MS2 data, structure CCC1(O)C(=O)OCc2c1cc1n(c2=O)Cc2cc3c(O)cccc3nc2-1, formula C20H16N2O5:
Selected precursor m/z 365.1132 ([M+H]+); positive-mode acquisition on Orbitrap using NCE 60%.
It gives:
**tall [30-100%]** 57.0334, 184.0632, 235.0868, 236.0946, 237.1024, 264.0895, 265.0973
**medium [5-30%]** 197.0709, 221.0712, 222.0918, 263.0818, 321.1234
